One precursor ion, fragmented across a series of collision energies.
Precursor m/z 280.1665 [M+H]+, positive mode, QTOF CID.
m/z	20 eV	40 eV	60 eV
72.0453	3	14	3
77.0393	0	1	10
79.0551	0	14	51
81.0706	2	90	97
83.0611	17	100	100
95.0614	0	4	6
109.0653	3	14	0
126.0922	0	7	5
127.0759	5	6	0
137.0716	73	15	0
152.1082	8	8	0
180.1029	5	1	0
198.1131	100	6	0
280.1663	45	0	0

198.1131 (C10H16NO3+) rules the low-energy spectrum, and 83.0611 (C4H7N2+) rules the high-energy one.
Fragmentation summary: 198.1131 C10H16NO3+, 137.0716 C7H9N2O+, 109.0653 C7H9O+, 83.0611 C4H7N2+, 81.0706 C6H9+, 79.0551 C6H7+, 72.0453 C3H6NO+
Neutral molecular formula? C14H21N3O3
Predicted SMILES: Cc1cnn(CCC(=O)NC2CCC(C(=O)O)CC2)c1
Which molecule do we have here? 4-[3-(4-methyl-1H-pyrazol-1-yl)propanamido]cyclohexane-1-carboxylic acid
